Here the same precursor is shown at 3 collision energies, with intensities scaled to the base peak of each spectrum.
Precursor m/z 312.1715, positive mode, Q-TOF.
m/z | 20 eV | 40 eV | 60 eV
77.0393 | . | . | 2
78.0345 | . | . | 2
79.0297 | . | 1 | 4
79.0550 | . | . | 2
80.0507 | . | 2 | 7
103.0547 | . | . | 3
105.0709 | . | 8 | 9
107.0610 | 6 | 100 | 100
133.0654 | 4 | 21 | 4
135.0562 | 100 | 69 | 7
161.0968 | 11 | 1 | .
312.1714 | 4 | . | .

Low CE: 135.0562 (C7H7N2O+) most intense. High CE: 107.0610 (C6H7N2+) most intense.
Which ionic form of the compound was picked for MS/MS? [M+H]+
Write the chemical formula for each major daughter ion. 161.0968 C11H13O+, 135.0562 C7H7N2O+, 133.0654 C9H9O+, 107.0610 C6H7N2+
What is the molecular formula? C18H21N3O2
Identify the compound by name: N-[(1R,2S)-2-(4-ethoxyphenyl)cyclopropyl]-3-(pyrimidin-2-yl)propanamide
Inferred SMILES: CCOc1ccc(C2CC2NC(=O)CCc2ncccn2)cc1
